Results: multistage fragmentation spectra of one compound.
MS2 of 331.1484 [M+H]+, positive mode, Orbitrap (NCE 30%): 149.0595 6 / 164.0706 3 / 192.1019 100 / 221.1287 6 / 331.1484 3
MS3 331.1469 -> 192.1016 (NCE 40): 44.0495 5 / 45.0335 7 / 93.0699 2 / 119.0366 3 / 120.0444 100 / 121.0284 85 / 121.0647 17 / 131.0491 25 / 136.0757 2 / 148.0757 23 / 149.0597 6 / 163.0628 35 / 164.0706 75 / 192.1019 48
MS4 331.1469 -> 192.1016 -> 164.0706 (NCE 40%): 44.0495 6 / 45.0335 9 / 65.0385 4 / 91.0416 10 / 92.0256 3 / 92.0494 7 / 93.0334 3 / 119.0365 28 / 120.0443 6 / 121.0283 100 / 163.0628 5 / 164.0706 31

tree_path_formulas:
C18H23N2O2S+ -(C7H9NS)-> C11H14NO2+ -(C2H4)-> C9H10NO2+
FORMULA: C18H22N2O2S
SMILES: CCOc1ccccc1C(=O)NCCN1CCc2sccc2C1
